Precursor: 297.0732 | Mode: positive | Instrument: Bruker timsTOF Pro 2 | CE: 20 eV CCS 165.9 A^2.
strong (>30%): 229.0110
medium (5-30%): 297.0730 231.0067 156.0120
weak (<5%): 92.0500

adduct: [M+H]+
candidate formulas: C21H12S (-0.2 ppm), C13H13F5S (+0.4 ppm), C13H16N2O2S2 (+2.0 ppm), C18H10F2O2 (+3.5 ppm); 58 CHNOPSFCl formulas within 10 ppm
formula: C13H16N2O2S2
fragments: 229.0110 C8H9N2O2S2+, 156.0120 C6H6NO2S+
smiles: O=S1(=O)NC(CSC2CCCC2)=Nc2ccccc21
